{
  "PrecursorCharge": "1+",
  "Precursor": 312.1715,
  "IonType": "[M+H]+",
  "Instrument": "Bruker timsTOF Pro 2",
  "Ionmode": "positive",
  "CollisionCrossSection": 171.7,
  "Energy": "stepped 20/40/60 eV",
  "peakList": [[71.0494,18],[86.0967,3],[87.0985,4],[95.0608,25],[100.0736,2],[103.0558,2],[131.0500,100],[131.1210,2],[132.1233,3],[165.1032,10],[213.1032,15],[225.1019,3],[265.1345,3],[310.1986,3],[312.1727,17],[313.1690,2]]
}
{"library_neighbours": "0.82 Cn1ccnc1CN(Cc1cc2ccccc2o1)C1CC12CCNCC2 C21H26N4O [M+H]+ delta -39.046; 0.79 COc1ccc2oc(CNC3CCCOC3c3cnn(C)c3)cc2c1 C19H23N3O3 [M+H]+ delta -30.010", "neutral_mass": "311.1634", "formula": "C18H21N3O2", "fragments": "131.0500 C9H7O+; 95.0608 C5H7N2+; 71.0494 C4H7O+", "groups": "secondary amine, benzene ring, furan, pyrazole", "smiles": "C1CCOC(c2cnn(C)c2)C1NCc1coc2ccccc12"}
